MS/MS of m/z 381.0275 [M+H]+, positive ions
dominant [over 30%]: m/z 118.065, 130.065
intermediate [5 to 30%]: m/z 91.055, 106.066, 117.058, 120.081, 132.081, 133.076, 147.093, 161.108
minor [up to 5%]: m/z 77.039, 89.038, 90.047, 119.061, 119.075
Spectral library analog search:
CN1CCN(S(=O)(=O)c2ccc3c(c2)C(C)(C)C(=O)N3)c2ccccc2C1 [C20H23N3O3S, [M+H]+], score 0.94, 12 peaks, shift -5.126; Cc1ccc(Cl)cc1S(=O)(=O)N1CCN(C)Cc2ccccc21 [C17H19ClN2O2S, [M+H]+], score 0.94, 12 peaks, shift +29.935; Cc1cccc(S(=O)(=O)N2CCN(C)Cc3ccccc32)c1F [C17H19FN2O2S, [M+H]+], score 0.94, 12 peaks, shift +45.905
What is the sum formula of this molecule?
C16H17BrN2O2S
Molecular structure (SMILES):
CN1CCN(S(=O)(=O)c2cccc(Br)c2)c2ccccc2C1
Instrument:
Bruker timsTOF Pro 2
Collision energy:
60 eV
CCS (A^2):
173.6
